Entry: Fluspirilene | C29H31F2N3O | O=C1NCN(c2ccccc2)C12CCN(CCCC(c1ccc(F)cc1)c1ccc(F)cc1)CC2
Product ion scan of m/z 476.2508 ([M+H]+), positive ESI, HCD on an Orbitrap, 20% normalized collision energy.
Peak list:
peaks <- data.frame(mz = c(476.2513, 371.1928, 342.1665, 274.1404, 106.0648, 98.0597),
  intensity = c(81, 100, 11, 4, 7, 45),
  assignment = c("C29H32F2N3O+", "C22H25F2N2O+", "C21H22F2NO+", "C17H18F2N+", "C7H8N+", "C5H8NO+"))
